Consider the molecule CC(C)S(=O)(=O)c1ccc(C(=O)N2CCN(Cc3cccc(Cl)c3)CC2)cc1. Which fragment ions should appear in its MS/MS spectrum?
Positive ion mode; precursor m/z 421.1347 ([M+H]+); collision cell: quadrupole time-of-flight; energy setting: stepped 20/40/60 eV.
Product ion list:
30-100%: 421.136 [C21H26ClN2O3S+],211.043 [C10H11O3S+],125.015 [C7H6Cl+],121.029
5-30%: 168.996 [C7H5O3S+],89.039 [C7H5+]
0-5%: 238.052 [C11H12NO3S+],173.084,104.026,93.034
CCS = 215.3
